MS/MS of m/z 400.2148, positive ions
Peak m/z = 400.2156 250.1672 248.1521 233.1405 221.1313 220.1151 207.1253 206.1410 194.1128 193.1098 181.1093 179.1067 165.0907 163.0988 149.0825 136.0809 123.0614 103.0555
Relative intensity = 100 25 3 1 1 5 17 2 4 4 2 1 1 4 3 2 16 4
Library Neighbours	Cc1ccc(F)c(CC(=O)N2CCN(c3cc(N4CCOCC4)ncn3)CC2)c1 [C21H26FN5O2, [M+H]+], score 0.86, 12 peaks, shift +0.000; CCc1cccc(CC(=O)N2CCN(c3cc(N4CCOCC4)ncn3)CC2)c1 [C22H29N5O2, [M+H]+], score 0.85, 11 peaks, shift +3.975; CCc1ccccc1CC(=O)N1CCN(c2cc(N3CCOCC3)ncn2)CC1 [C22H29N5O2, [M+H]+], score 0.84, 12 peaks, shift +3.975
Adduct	[M+H]+
Candidate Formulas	C21H26FN5O2 (+1.2 ppm), C20H30FNO6 (+4.5 ppm), C24H33NS2 (+5.2 ppm), C16H33NO10 (-7.3 ppm), C19H34N3O2PS (-8.5 ppm); 60 CHNOPSFCl formulas within 10 ppm
Formula	C21H26FN5O2
Fragments	220.1151 C13H15FNO+, 123.0614 C8H8F+
Smiles	CC(C(=O)N1CCN(c2cc(N3CCOCC3)ncn2)CC1)c1ccccc1F
Instrument	Bruker timsTOF Pro 2
Collision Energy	20/40/60 eV combined
Ccs	198.0
